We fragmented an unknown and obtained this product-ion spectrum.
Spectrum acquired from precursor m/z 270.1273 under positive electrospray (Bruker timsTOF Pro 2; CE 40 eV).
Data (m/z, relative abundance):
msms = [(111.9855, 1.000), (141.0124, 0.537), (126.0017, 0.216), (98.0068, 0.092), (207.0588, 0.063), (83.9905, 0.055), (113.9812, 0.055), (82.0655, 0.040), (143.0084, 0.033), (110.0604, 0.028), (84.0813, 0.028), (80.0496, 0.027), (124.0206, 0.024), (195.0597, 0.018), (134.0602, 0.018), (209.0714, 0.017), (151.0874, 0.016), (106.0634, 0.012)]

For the [M+H]+ case the neutral comes to 270.1273 - 1.0073 = 269.1200 Da.
Candidate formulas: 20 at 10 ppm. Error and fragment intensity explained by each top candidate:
C12H19N3O2S +0.8 ppm, 94%
C7H20ClN7S +4.0 ppm, 85%
C9H17F2N3O4 +4.9 ppm, 75%
C9H21Cl2N5 +9.7 ppm, 74%
Fragment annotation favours C12H19N3O2S, with a +0.8 ppm error and RDBE of 5.
MS2 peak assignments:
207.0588 C10H11N2OS+, loss of C2H9NO
141.0124 C5H5N2OS+, loss of C7H15NO
126.0017 C5H4NOS+, loss of C7H16N2O
111.9855 C4H2NOS+, loss of C8H18N2O
98.0068 C4H4NS+, loss of C8H16N2O2
83.9905 C3H2NS+, loss of C9H18N2O2
82.0655 C5H8N+, loss of C7H12N2O2S
So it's CCOC1CCCN(C(=O)c2csc(CN)n2)C1, which fits C12H19N3O2S.
